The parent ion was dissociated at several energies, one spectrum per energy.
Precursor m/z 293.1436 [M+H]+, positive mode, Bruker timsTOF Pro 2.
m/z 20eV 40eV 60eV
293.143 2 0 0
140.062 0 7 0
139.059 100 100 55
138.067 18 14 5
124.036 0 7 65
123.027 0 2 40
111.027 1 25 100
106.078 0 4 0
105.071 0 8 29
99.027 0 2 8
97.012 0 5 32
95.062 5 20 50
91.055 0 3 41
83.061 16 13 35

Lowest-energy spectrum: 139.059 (C8H11S+) on top. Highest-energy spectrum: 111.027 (C6H7S+) on top.
Elemental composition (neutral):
C14H20N4OS
Resolved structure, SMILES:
Cc1cc(C(C)NC(=O)NCc2c[nH]nc2C)c(C)s1
